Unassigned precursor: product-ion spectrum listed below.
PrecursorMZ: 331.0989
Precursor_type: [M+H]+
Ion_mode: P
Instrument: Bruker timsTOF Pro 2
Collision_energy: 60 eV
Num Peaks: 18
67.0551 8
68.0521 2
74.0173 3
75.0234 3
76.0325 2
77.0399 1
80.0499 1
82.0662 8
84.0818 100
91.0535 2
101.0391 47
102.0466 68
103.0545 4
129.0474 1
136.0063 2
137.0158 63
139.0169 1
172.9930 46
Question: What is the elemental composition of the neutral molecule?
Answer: C15H20Cl2N2O2
Question: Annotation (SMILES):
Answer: CC(NC(=O)COC1CCNCC1)c1ccc(Cl)cc1Cl
